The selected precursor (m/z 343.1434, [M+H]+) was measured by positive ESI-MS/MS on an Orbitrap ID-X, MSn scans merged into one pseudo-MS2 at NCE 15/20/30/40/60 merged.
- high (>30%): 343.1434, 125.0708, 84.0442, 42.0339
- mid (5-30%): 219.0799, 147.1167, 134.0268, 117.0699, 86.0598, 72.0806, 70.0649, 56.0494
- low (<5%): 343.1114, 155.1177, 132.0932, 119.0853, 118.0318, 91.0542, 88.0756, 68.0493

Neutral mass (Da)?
342.1362
Which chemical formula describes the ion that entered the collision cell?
C14H23N4O4S+
Exercise: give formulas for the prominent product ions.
219.0799 C8H15N2O3S+, 125.0708 C6H9N2O+, 84.0442 C4H6NO+, 56.0494 C3H6N+, 42.0339 C2H4N+
m/z 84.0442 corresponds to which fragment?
C4H6NO+
What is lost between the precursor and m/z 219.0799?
C6H8N2O
Are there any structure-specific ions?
70.0649 = pyrrolinium (proline/pyrrolidine immonium)
From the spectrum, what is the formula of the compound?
C14H22N4O4S
Unsaturation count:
6
Functional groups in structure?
sulfonamide; morpholine; pyrrolidine; pyrimidine
Which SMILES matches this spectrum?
O=S(=O)(N1CCOCC1)N1CCC(Oc2cc(C)nc(C)n2)C1
